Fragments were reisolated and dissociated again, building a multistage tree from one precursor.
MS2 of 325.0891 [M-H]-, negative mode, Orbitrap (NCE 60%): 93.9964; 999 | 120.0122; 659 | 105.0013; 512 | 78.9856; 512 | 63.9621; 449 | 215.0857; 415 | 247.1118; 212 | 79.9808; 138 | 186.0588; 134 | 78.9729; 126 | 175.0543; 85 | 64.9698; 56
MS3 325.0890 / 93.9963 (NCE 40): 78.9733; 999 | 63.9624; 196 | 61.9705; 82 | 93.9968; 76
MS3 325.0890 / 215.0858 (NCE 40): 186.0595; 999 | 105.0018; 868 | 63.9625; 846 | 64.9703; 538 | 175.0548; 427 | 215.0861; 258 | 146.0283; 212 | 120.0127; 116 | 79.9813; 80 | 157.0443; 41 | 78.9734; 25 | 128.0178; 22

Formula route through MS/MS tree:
C11H21N2O5S2-, minus C10H17NO3S gives CH4NO2S-
C11H21N2O5S2-, minus C2H6O3S gives C9H15N2O2S-
Molecular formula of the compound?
C11H22N2O5S2
Identify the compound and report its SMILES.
C1CN(S(C)(=O)=O)CCC1(CNS(=O)(=O)C1CC1)OC
